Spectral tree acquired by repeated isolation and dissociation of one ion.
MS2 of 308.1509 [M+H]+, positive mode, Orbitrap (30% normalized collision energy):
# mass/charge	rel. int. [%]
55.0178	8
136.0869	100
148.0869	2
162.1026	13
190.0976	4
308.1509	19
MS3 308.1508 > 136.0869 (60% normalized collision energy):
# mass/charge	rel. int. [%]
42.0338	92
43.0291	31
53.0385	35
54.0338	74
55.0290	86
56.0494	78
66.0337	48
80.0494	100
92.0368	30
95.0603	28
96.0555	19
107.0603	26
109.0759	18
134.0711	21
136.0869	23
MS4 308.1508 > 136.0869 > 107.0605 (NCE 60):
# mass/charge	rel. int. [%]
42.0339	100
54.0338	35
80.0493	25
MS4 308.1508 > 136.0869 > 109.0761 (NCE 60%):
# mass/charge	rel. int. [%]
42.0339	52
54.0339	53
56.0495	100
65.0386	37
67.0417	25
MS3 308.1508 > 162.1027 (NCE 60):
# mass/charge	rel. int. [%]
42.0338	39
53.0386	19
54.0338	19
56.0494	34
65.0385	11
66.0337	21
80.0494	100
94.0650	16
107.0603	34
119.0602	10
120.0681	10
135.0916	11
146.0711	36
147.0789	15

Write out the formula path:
C17H18N5O+ -(C10H8N2O)-> C7H10N3+ -(CH3N)-> C6H7N2+
C17H18N5O+ -(C10H8N2O)-> C7H10N3+ -(CHN)-> C6H9N2+
C17H18N5O+ -(C8H6N2O)-> C9H12N3+
FORMULA: C17H17N5O
SMILES: Cc1cnc(C)c(N2CC(c3nc(-c4ccccc4)no3)C2)n1
